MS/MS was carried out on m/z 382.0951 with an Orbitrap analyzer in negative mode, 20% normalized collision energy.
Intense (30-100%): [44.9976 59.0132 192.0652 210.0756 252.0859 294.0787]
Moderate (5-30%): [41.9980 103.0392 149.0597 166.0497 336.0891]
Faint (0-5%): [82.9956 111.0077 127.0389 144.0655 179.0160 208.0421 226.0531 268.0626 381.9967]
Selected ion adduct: [M+HCOO]-. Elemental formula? C16H19NO5S. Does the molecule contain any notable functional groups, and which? ester, amide, alcohol, furan, thiophene. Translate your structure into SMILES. CC(=O)OC(C)(C)C(=O)NCC(O)(c1ccco1)c1cccs1. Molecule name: 1-((2-(furan-2-yl)-2-hydroxy-2-(thiophen-2-yl)ethyl)amino)-2-methyl-1-oxopropan-2-yl acetate.
